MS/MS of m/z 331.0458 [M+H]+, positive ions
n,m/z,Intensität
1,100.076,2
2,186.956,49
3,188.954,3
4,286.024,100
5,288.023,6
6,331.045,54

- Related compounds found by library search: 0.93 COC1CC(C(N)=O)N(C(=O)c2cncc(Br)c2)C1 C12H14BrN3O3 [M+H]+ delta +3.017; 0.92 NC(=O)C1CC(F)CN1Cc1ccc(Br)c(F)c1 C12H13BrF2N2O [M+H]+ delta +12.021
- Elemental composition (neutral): C13H16BrFN2O2
- Which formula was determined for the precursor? C13H17BrFN2O2+
- Fragment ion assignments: 286.024 C12H14BrFNO+, 186.956 C7H5BrF+
- Substructures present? amide, tertiary amine, benzene ring, morpholine, aryl fluoride, aryl bromide
- Structure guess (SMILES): CC1OCCN(Cc2ccc(Br)cc2F)C1C(N)=O
- Identify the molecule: (2R,3S)-4-[(4-bromo-2-fluorophenyl)methyl]-2-methylmorpholine-3-carboxamide
- MS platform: Bruker timsTOF Pro 2
- Collision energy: 20 eV
- Collision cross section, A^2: 163.5
